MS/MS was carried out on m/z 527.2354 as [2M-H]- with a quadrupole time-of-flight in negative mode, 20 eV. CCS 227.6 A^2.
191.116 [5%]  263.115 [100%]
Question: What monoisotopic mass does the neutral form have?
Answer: 264.1222
Question: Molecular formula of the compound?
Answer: C12H16N4O3
Question: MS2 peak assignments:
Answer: 263.115 C12H15N4O3-
Question: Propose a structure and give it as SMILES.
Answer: O=C(O)C1CCCN1C(=O)Cn1cc(C2CC2)nn1
